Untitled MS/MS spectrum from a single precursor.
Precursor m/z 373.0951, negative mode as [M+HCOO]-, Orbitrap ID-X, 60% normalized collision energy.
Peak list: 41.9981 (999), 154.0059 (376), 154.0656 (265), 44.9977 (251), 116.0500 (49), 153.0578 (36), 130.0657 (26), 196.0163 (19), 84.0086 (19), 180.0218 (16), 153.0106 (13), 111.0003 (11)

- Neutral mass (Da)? 328.0979
- Annotate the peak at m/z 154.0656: C11H8N-
- What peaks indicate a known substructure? 41.9981 = cyanate
- From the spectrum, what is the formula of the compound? C18H17ClN2O2
- Ring/double-bond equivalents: 11
- Which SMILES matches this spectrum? O=C(NC(CO)Cc1c[nH]c2ccccc12)c1ccc(Cl)cc1
